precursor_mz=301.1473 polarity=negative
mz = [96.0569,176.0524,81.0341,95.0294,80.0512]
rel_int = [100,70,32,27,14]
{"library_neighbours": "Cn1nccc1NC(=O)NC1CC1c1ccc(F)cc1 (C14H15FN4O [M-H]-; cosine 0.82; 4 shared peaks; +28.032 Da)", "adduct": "[M-H]-", "neutral_mass": "302.1543", "formula": "C16H19FN4O", "smiles": "Cn1cc(NC(=O)NC(c2ccc(F)cc2)C2CCC2)cn1", "instrument": "Bruker timsTOF Pro 2", "collision_energy": "40 eV", "ccs": "179.0"}
